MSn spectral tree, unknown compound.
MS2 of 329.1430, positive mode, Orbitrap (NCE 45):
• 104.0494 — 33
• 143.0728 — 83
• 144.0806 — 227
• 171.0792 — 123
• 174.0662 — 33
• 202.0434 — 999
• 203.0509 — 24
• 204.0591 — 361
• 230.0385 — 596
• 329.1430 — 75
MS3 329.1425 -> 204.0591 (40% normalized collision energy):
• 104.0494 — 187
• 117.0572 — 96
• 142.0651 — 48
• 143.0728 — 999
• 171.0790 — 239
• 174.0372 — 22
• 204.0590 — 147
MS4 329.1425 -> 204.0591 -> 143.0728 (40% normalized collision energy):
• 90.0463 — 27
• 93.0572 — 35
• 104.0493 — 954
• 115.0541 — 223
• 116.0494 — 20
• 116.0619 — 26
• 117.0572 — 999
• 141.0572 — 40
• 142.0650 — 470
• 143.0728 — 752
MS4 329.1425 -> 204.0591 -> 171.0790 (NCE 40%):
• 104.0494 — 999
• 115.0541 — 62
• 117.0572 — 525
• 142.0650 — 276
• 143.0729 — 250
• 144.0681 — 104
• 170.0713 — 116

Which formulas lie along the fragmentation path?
C17H21N4OS+ -(C7H11NO)-> C10H10N3S+ -(HS)-> C10H9N3+
How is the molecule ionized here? [M+H]+
Chemical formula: C17H20N4OS
SMILES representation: O=C(CSc1ccc(-c2ccncc2)nn1)NC1CCCCC1
